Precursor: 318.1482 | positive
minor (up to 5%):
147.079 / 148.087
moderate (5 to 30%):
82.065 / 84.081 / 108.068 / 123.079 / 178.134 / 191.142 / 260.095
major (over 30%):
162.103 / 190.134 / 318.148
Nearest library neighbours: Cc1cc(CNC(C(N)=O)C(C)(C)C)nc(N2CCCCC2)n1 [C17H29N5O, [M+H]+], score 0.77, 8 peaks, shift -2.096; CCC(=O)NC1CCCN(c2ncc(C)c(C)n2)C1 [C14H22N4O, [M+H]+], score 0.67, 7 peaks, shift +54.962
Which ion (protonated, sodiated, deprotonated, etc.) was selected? [M+H]+
Formulas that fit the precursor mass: C16H20ClN5 (+0.6 ppm), C12H25ClFNO5 (+1.2 ppm), C15H24ClNO4 (+4.8 ppm); 20 CHNOPSFCl formulas within 5 ppm
Q: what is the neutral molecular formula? C16H20ClN5
Identify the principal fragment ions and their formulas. 190.134 C11H16N3+; 162.103 C9H12N3+; 84.081 C5H10N+
Motif-indicating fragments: 84.081 = tetrahydropyridinium (piperidine type)
Anyone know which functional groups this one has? pyridine, piperidine, pyrimidine, aryl chloride
Which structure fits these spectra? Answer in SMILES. Cc1cc(CNc2ccc(Cl)cn2)nc(N2CCCCC2)n1
Which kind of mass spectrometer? Orbitrap ID-X
Collision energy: stepped or merged NCE 20/45/60
